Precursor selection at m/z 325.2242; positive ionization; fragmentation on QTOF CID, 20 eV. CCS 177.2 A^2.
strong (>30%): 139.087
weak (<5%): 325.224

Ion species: [M+H]+. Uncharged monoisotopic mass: 324.2161. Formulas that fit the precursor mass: C16H28N4O3 (+2.4 ppm), C14H25FN8 (-5.2 ppm), C14H27F3N4O (+10.0 ppm), C21H28N2O (-10.0 ppm); 17 CHNOPSFCl formulas within 10 ppm. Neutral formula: C16H28N4O3. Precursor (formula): C16H29N4O3+. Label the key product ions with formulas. 139.087 C7H11N2O+. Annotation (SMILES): C1CN(Cc2c(C)nn(C)c2OC)CC(O)(CC(=O)N(C)C)C1.
